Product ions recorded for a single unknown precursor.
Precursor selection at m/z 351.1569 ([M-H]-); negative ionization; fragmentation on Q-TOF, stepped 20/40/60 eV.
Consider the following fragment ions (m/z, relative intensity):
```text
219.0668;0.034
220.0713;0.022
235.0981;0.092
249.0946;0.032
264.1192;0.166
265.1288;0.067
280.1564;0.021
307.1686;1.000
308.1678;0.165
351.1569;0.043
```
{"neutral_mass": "352.1648", "formula": "C18H20N6O2", "rdbe": "12", "groups": "carboxylic acid; aniline nitrogen; pyridine; pyrazole; pyrimidine", "name": "6-{2-[2-(dimethylamino)pyrimidin-5-yl]ethenyl}-1-(propan-2-yl)-1H-pyrazolo[3,4-b]pyridine-4-carboxylic acid", "smiles": "CC(C)n1ncc2c(C(=O)O)cc(C=Cc3cnc(N(C)C)nc3)nc21"}
